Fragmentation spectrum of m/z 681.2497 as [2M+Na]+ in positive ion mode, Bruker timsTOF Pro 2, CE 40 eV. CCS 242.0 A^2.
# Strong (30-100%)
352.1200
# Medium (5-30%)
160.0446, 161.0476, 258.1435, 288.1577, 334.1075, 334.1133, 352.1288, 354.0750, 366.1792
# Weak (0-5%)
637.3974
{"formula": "C15H23NO5S", "smiles": "COC(CS(=O)(=O)Nc1c(O)cccc1CO)C1CCCC1"}
